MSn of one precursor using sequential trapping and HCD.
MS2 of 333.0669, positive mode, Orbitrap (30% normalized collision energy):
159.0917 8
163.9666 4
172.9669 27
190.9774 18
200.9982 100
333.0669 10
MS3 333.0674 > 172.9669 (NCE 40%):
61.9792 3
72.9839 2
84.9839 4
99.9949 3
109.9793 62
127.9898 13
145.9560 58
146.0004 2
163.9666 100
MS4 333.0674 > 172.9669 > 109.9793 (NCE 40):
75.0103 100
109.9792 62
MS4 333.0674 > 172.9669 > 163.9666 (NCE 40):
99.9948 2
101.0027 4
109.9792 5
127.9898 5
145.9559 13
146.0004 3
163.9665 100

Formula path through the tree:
C16H15Cl2N4+ -(C10H12N2)-> C6H3Cl2N2+ -(CH2ClN)-> C5HClN+
{"adduct": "[M+H]+", "formula": "C16H14Cl2N4", "smiles": "Cc1nc2ccccc2n1C1CN(c2ncc(Cl)cc2Cl)C1"}
